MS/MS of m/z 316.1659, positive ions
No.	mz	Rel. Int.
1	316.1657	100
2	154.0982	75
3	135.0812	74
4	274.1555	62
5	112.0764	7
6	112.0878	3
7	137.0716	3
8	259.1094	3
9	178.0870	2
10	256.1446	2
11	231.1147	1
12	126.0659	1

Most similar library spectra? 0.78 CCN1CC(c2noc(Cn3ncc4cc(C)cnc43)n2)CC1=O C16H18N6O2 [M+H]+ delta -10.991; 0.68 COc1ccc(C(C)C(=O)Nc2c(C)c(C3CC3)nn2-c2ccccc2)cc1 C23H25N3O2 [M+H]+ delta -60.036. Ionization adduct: [M+H]+. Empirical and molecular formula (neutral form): C17H21N3O3. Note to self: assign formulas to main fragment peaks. 274.1555 C15H20N3O2+; 154.0982 C7H12N3O+; 135.0812 C9H11O+; 112.0878 C5H10N3+; 112.0764 C6H10NO+. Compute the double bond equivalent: 9. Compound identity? 1-ethyl-4-{5-[(4-methoxy-2-methylphenyl)methyl]-1,2,4-oxadiazol-3-yl}pyrrolidin-2-one. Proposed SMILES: CCN1CC(c2noc(Cc3ccc(OC)cc3C)n2)CC1=O. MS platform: Bruker timsTOF Pro 2. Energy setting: 20 eV. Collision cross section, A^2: 179.6.
